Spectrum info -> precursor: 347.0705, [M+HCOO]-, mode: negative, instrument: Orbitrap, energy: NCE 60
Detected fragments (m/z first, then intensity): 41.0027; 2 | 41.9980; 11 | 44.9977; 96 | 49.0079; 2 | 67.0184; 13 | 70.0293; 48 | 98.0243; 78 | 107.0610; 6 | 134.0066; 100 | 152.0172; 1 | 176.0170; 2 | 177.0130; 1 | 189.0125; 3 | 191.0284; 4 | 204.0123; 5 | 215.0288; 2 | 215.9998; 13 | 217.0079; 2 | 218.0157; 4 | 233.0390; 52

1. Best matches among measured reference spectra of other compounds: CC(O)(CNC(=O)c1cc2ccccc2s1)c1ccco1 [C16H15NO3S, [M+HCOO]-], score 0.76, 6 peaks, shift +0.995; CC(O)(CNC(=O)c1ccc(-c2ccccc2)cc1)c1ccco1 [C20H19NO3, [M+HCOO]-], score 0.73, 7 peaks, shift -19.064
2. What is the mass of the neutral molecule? 302.0725
3. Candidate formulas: C15H14N2O3S (-0.7 ppm), C16H7FN6 (+2.2 ppm), C15H11F5O (-2.3 ppm); 31 CHNOPSFCl formulas within 5 ppm
4. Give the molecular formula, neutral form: C15H14N2O3S
5. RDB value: 10
6. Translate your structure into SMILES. N(CC(C)(O)c1ccco1)C(=O)c1ccc2ncsc2c1
